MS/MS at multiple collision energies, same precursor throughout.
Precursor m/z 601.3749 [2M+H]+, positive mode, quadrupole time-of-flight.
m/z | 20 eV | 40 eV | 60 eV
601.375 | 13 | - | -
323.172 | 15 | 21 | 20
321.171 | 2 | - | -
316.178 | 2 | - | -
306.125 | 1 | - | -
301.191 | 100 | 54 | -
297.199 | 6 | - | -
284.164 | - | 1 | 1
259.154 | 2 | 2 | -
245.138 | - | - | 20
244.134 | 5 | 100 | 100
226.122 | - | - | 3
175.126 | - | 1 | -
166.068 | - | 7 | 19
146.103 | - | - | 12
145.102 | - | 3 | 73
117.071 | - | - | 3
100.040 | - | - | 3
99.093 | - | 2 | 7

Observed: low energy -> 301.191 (C18H25N2O2+) base peak; high energy -> 244.134 (C15H18NO2+) base peak.
{"fragments": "301.191 C18H25N2O2+, 244.134 C15H18NO2+, 145.102 C11H13+", "formula": "C18H24N2O2", "smiles": "CC1(C)NC(=O)CC1C(=O)N1CCCC1(C)c1ccccc1"}
